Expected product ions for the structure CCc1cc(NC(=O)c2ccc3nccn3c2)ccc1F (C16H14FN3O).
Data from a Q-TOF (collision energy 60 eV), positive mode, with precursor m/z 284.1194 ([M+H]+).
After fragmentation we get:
productMz = 78.034 | intensity = 25.1 / productMz = 90.035 | intensity = 4.1 / productMz = 91.029 | intensity = 4.7 / productMz = 91.042 | intensity = 6.0 | ann = C6H5N+ / productMz = 92.037 | intensity = 10.2 / productMz = 117.045 | intensity = 75.0 | ann = C7H5N2+ / productMz = 118.053 | intensity = 100.0 | ann = C7H6N2+ / productMz = 119.060 | intensity = 21.4 | ann = C7H7N2+ / productMz = 172.057 | intensity = 6.4 / productMz = 199.067 | intensity = 3.2 / productMz = 213.084 | intensity = 8.3 / productMz = 220.087 | intensity = 3.6 | ann = C14H10N3+ / productMz = 225.070 | intensity = 3.1 / productMz = 226.077 | intensity = 2.4 | ann = C13H9FN3+ / productMz = 239.086 | intensity = 3.6 / productMz = 240.094 | intensity = 25.6 | ann = C14H11FN3+ / productMz = 251.086 | intensity = 3.0 | ann = C15H10FN3+ / productMz = 268.088 | intensity = 2.6 | ann = C15H11FN3O+.
